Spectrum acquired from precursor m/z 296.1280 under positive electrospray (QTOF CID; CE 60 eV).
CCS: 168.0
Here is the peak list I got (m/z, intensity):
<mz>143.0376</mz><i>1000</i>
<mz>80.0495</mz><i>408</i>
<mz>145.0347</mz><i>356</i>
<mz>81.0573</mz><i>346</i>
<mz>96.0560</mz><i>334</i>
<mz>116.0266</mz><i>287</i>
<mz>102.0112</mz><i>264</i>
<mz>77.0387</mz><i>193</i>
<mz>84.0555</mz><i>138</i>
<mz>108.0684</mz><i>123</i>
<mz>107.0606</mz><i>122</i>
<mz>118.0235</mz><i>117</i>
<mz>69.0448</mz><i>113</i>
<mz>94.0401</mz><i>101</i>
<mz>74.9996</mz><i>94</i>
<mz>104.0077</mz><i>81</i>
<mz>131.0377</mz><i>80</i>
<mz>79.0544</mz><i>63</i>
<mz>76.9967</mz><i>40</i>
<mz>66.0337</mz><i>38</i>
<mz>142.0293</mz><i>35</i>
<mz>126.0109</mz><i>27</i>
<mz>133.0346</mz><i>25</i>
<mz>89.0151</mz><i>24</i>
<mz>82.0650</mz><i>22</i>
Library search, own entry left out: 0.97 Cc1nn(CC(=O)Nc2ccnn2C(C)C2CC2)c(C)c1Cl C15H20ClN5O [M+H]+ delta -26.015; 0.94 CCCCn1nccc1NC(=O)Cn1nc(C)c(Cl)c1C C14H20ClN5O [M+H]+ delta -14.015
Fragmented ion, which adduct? [M+H]+
Neutral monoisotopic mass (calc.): 295.1200
Possible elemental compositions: C13H18ClN5O (+2.5 ppm), C12H22ClNO5 (+7.0 ppm), C16H14FN5 (-8.8 ppm); 30 CHNOPSFCl formulas within 10 ppm
Which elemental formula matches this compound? C13H18ClN5O
Label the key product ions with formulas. 143.0376 C6H8ClN2+, 108.0684 C6H8N2+, 96.0560 C4H6N3+, 84.0555 C3H6N3+, 80.0495 C5H6N+
Translate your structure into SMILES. Cc1nn(CC(=O)Nc2ccnn2C(C)C)c(C)c1Cl
